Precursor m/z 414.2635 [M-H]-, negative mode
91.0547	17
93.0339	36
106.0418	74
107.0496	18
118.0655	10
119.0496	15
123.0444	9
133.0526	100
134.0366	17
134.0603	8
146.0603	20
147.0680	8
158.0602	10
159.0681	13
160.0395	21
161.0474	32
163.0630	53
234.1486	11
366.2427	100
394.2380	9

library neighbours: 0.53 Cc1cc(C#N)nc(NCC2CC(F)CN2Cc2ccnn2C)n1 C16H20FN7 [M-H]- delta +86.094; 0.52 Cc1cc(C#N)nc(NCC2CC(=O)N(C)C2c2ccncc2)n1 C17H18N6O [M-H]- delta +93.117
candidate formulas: C26H38FNS (-0.3 ppm), C15H35F2N7O4 (-2.6 ppm), C23H39F2NOS (-3.0 ppm), C25H37NO4 (-3.6 ppm), C18H37ClF3N5 (+4.4 ppm); 18 CHNOPSFCl formulas within 5 ppm
formula: C25H37NO4
class: Benzene and substituted derivatives / Benzyl alcohols
smiles: OCc1cc(C(O)CNCCCCCCOCCCCc2ccccc2)ccc1O
name: salmeterol
instrument: Orbitrap ID-X
collision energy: NCE 60%
